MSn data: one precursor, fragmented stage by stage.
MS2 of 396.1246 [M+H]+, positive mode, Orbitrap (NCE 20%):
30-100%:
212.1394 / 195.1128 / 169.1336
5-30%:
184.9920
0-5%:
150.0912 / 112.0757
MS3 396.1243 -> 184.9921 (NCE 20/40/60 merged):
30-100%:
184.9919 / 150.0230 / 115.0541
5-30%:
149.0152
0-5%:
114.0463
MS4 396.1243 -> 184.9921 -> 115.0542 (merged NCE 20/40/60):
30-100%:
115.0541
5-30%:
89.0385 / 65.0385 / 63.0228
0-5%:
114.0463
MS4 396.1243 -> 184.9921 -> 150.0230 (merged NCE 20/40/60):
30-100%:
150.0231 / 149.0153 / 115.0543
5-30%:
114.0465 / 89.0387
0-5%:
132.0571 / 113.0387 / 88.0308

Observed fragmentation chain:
C19H24Cl2N3O2+ -(C10H17N3O2)-> C9H7Cl2+ -(Cl2)-> C9H7+
C19H24Cl2N3O2+ -(C10H17N3O2)-> C9H7Cl2+ -(Cl)-> C9H7Cl+
Formula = C19H23Cl2N3O2
Smiles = O=C1CC(C2CCCCN2C(=O)NC2CCc3c2ccc(Cl)c3Cl)CN1
